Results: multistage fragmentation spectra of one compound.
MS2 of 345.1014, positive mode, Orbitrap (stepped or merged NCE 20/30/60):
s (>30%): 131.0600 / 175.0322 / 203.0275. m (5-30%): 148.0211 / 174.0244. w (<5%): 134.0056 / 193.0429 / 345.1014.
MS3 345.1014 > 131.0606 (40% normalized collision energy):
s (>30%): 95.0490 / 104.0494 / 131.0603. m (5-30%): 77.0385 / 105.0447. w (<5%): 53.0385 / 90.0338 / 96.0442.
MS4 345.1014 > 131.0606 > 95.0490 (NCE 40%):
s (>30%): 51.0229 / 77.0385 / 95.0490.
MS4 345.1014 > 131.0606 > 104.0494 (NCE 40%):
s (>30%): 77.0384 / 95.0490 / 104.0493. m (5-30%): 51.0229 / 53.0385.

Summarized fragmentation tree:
C16H17N4O3S+ -(C8H10N2O3S)-> C8H7N2+ -(CHN)-> C7H6N+
- Precursor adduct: [M+H]+
- What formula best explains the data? C16H16N4O3S
- Inferred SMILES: O=C1NC(=O)CC1N(CC)C(=O)c1cccc(Nc2nccs2)c1
